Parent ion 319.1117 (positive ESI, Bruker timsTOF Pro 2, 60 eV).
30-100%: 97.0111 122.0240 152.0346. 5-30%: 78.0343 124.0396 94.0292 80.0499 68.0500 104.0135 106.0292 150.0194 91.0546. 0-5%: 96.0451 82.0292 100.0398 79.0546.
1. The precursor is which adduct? [M+H]+
2. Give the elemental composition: C16H18N2O3S
3. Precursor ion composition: C16H19N2O3S+
4. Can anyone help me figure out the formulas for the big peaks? 152.0346 C7H6NO3+, 124.0396 C6H6NO2+, 122.0240 C6H4NO2+, 97.0111 C5H5S+, 94.0292 C5H4NO+, 80.0499 C5H6N+, 78.0343 C5H4N+, 68.0500 C4H6N+
5. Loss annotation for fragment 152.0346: C9H13NS
6. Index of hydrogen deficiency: 9
7. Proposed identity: 5-{ethyl[1-(thiophen-3-yl)propan-2-yl]carbamoyl}pyridine-3-carboxylic acid
8. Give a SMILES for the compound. CCN(C(=O)c1cncc(C(=O)O)c1)C(C)Cc1ccsc1
